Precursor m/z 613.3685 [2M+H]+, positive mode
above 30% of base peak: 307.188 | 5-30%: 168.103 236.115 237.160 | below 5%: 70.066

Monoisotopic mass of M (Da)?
306.1804
Which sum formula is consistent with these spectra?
C14H22N6O2
Formula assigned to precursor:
C28H45N12O4+
Interpreted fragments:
307.188 C14H23N6O2+, 237.160 C13H21N2O2+, 236.115 C10H14N5O2+, 168.103 C9H14NO2+, 70.066 C4H8N+
Does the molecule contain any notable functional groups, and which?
amide; lactam; pyrrolidine
Connectivity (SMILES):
CC(C)N1CC(C(=O)N2CCCC2c2nnn[nH]2)CCC1=O
Which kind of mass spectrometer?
Bruker timsTOF Pro 2
Collision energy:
40 eV
CCS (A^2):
231.8
